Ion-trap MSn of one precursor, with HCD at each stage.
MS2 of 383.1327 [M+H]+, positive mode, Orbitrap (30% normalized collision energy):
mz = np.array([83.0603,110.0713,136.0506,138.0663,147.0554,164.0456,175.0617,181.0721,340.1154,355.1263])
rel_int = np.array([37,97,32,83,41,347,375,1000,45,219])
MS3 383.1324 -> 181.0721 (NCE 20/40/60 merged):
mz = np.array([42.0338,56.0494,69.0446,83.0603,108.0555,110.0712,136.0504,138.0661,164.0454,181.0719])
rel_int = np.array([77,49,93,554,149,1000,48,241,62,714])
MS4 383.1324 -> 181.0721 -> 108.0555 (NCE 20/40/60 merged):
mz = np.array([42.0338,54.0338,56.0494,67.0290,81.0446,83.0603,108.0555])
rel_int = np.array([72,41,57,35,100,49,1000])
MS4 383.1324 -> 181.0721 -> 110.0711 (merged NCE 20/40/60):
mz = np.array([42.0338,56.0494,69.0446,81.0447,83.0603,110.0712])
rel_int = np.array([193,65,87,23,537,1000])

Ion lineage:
C15H15N10O3+ -(C8H6N6O)-> C7H9N4O2+ -(C2H3NO2)-> C5H6N3+
C15H15N10O3+ -(C8H6N6O)-> C7H9N4O2+ -(C2HNO2)-> C5H8N3+
1. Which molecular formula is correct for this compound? C15H14N10O3
2. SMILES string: n1n[nH]nc1-c1ccc(C(=O)NCC2(c3nccn3C)NC(=O)NC2=O)nc1
